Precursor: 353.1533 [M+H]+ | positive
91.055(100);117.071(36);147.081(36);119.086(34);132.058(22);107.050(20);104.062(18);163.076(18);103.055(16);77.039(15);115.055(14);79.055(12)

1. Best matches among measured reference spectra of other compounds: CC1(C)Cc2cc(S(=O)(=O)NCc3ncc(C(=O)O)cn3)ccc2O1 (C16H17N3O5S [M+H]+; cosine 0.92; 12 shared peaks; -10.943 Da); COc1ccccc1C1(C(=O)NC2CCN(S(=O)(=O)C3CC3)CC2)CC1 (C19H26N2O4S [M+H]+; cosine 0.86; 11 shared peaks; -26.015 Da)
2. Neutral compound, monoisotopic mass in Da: 352.1457
3. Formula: C17H24N2O4S
4. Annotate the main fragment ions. 147.081 C10H11O+; 132.058 C9H8O+; 119.086 C9H11+; 117.071 C9H9+; 91.055 C7H7+
5. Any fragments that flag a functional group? 91.055 = benzyl/tropylium; 77.039 = phenyl
6. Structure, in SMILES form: CC1(C)Cc2cc(S(=O)(=O)NC3CCC(=O)NC3(C)C)ccc2O1
7. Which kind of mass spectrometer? Bruker timsTOF Pro 2
8. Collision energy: 60 eV
9. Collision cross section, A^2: 188.8
